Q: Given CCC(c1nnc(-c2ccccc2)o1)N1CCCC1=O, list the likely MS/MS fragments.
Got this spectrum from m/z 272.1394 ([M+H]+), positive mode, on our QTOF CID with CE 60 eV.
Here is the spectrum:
strong (>30%): 69.0336 77.0386 98.0968 126.0918
medium (5-30%): 70.0653 82.0653 98.0598 105.0340
CCS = 163.0
